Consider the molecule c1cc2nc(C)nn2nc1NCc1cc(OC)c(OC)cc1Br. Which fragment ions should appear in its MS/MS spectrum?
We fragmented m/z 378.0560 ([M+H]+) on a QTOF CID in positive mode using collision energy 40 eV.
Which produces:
135.0666,0.03 149.0703,0.10 150.0768,0.12 184.9602,0.05 213.9630,0.03 228.9863,1.00 243.0888,0.03 282.0986,0.06 334.0306,0.03 362.0256,0.12 378.0576,0.11
Ion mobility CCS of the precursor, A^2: 184.8
